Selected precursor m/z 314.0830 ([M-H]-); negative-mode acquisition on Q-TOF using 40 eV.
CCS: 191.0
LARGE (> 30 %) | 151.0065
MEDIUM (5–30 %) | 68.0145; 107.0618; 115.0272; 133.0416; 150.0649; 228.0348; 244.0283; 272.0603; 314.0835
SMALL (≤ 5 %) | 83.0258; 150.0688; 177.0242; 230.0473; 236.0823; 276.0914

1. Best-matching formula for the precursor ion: C15H13ClN5O-
2. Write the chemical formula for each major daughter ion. 272.0603 C14H11ClN3O-; 244.0283 C12H7ClN3O-; 177.0242 C9H6ClN2-; 151.0065 C7H4ClN2-; 133.0416 C7H5N2O-; 107.0618 C6H7N2-
3. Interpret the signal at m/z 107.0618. C6H7N2-
4. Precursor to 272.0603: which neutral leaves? CH2N2
5. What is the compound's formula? C15H14ClN5O
6. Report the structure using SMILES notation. N#Cc1ccc(Cl)cc1N1CCC(c2cc(O)nc(N)n2)C1
7. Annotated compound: 2-[3-(2-amino-6-hydroxypyrimidin-4-yl)pyrrolidin-1-yl]-4-chlorobenzonitrile
